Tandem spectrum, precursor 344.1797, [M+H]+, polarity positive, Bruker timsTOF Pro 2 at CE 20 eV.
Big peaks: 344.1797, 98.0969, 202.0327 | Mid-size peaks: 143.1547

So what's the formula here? C19H25N3OS. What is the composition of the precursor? C19H26N3OS+. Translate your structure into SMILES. CCN(C(=O)Cc1csc(-c2ccccc2)n1)C1CCN(C)CC1.
